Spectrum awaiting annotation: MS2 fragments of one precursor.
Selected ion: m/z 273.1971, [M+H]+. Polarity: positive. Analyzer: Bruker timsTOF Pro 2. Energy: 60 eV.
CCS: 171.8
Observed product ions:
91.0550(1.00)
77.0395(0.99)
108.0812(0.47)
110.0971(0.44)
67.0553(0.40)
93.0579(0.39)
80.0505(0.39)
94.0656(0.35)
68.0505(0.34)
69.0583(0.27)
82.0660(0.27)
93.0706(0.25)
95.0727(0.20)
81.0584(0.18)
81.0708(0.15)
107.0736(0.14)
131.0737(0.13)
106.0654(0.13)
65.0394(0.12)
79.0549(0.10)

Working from [M+H]+: M = 273.1971 - 1.0073 = 272.1898 Da.
Taking C17H24N2O from the 8 candidates at 10 ppm (+3.5 ppm error, RDBE 7).
Assigned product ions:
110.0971 C7H12N+, loss of C10H13NO
108.0812 C7H10N+, loss of C10H15NO
93.0579 C6H7N+, loss of C11H18NO
91.0550 C7H7+, loss of C10H18N2O; benzyl/tropylium
80.0505 C5H6N+, loss of C12H19NO
77.0395 C6H5+, loss of C11H20N2O; phenyl
67.0553 C5H7+, loss of C12H18N2O
Substructure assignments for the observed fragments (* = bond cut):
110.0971 *C1CCC(C2CC2)N1
108.0812 *C1CCC(C2CC2)N1
91.0550 *c1ccc(C)c(*)c1
80.0505 *CC(N*)C1CC1
So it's CCc1cc(NC(=O)C2CCC(C3CC3)N2)ccc1C, which fits C17H24N2O.
